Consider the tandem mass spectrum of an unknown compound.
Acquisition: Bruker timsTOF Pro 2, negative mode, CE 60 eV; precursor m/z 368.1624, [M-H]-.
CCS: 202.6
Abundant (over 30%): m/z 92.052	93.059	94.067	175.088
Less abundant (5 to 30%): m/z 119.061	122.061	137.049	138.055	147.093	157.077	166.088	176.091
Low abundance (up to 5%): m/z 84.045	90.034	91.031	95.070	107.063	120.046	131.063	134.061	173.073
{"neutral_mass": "369.1689", "precursor_ion": "C20H22N3O4-", "fragments": "175.088 C10H11N2O-, 166.088 C9H12NO2-, 94.067 C6H8N-, 93.059 C6H7N-, 92.052 C6H6N-", "formula": "C20H23N3O4", "rdbe": "11", "groups": "ester, amide, lactam, benzene ring", "smiles": "CCOC(=O)c1c(C)[nH]c(C(=O)Nc2cccc(N3CCCC3=O)c2)c1C"}
